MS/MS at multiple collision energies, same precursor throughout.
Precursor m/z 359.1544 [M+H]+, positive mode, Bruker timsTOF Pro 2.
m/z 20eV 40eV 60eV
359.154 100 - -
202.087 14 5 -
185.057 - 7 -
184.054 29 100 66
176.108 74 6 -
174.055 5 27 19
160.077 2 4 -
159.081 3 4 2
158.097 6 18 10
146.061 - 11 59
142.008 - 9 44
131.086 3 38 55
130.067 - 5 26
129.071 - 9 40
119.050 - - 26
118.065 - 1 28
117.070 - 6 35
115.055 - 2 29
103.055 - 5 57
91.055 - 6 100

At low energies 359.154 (C18H23N4O2S+) dominates the spectrum; 91.055 (C7H7+) does so at high energies.
formula	C18H22N4O2S
smiles	n1nc(CC(C)C)sc1NC(=O)N1CCC2(C1)OCc1ccccc12
